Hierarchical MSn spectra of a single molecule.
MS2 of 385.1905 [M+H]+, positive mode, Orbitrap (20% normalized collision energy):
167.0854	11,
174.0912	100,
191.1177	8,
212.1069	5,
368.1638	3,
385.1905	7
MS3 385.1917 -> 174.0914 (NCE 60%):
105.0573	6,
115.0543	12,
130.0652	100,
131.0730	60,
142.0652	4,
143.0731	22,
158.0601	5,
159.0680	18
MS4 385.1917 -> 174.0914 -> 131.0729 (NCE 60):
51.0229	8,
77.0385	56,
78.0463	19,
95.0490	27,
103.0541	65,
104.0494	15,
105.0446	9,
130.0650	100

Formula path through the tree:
C25H25N2O2+ -(C14H13NO)-> C11H12NO+ -(C2H3O)-> C9H9N+
{"formula": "C25H24N2O2", "smiles": "COc1ccc2[nH]cc(CCNC(=O)C(c3ccccc3)c3ccccc3)c2c1"}
